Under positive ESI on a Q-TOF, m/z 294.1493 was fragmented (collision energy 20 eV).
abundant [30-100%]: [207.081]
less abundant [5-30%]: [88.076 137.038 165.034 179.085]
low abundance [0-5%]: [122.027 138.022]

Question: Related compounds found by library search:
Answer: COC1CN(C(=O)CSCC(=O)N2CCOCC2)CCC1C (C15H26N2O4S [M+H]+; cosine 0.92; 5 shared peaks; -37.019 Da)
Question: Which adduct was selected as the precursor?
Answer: [M+H]+
Question: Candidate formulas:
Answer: C11H23N3O4S (+3.7 ppm), C9H20FN7OS (-4.7 ppm), C12H24NO5P (+9.6 ppm); 21 CHNOPSFCl formulas within 10 ppm
Question: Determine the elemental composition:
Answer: C11H23N3O4S
Question: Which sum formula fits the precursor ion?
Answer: C11H24N3O4S+
Question: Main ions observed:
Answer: 207.081 C7H15N2O3S+, 179.085 C6H15N2O2S+, 165.034 C4H9N2O3S+, 138.022 C3H8NO3S+, 88.076 C4H10NO+
Question: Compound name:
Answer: 2-[ethyl(morpholine-4-sulfonyl)amino]-N-(propan-2-yl)acetamide
Question: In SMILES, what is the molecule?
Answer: CCN(CC(=O)NC(C)C)S(=O)(=O)N1CCOCC1
